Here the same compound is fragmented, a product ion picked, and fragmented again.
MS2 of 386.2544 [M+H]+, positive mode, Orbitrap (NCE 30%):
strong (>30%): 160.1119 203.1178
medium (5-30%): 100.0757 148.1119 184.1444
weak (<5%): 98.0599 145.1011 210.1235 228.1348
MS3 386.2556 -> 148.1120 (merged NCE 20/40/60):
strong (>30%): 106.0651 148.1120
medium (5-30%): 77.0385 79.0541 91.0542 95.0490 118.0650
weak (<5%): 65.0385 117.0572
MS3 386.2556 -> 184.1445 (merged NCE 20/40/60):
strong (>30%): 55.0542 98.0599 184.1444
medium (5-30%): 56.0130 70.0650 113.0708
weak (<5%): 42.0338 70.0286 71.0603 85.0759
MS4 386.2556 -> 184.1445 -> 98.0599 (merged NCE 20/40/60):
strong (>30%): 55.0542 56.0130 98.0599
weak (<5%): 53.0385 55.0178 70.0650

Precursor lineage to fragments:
C21H32N5O2+ -(C11H18N4O2)-> C10H14N+
C21H32N5O2+ -(C12H14N2O)-> C9H18N3O+ -(C4H10N2)-> C5H8NO+
formula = C21H31N5O2
smiles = O=C(NCc1ccccc1N1CCCC1)N1CCN(C(=O)N2CCCC2)CC1
